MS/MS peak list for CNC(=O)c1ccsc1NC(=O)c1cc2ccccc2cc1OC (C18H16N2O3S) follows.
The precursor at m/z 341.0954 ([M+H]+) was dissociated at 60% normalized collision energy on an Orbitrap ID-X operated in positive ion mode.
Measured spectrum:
+ (0-5%): [128.0616 [C10H8+]]
++ (5-30%): [129.0694 [C10H9+] 142.0409 145.0643 [C10H9O+] 155.0599 188.0464]
+++ (30-100%): [185.0593 [C12H9O2+]]
